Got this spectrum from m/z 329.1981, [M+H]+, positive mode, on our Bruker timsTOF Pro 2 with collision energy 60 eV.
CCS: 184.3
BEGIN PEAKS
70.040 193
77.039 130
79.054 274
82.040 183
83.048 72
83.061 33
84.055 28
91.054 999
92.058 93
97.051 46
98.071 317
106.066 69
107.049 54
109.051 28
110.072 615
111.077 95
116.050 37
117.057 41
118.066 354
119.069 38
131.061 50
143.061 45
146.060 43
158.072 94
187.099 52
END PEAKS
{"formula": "C18H24N4O2", "precursor_ion": "C18H25N4O2+", "fragments": "118.066 C8H8N+, 110.072 C5H8N3+, 98.071 C4H8N3+, 91.054 C7H7+, 82.040 C3H4N3+, 79.054 C6H7+, 77.039 C6H5+, 70.040 C2H4N3+", "diagnostic_ions": "91.054 = benzyl/tropylium; 77.039 = phenyl", "groups": "amide; benzene ring", "smiles": "CCn1cnnc1CNC(=O)C(OC1CCCC1)c1ccccc1"}
